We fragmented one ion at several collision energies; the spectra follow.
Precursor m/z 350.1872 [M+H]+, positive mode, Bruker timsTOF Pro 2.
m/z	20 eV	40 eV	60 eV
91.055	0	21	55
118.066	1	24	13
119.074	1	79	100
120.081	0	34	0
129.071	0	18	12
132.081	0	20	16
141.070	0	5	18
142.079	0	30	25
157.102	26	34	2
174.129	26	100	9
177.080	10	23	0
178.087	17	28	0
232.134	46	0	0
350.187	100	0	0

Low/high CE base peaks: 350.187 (C21H24N3O2+) / 119.074 (C8H9N+).
What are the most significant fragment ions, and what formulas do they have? 232.134 C14H18NO2+; 178.087 C10H12NO2+; 177.080 C10H11NO2+; 174.129 C12H16N+; 132.081 C9H10N+; 120.081 C8H10N+; 119.074 C8H9N+; 118.066 C8H8N+. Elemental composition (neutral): C21H23N3O2. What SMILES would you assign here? O=C(COCC1CC1)NCc1ccc(Cn2cnc3ccccc32)cc1.
